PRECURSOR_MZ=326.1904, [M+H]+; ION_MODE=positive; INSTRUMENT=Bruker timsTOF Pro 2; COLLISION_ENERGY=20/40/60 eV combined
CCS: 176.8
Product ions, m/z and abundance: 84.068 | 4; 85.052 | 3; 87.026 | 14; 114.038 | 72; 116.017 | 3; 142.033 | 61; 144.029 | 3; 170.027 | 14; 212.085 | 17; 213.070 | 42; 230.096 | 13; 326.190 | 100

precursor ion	C16H28N3O2S+
fragments	213.070 C9H13N2O2S+, 212.085 C9H14N3OS+, 170.027 C7H8NO2S+, 142.033 C6H8NOS+, 114.038 C5H8NS+
formula	C16H27N3O2S
groups	amide, secondary amine, thiazole
smiles	Cc1sc(=O)n(CC(=O)NCCNC2CCCCCC2)c1C
name	N-[2-(cycloheptylamino)ethyl]-2-(4,5-dimethyl-2-oxo-2,3-dihydro-1,3-thiazol-3-yl)acetamide
